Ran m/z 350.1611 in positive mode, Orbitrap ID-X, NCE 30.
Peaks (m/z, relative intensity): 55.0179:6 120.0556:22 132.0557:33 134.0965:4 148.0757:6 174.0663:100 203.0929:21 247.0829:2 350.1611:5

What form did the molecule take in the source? [M+H]+
Molecule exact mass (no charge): 349.1539
Assigned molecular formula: C19H19N5O2
Double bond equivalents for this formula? 13
Translate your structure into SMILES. Cc1ccc(NC(=O)N2CC(c3nc(-c4cccnc4)no3)C2)cc1C
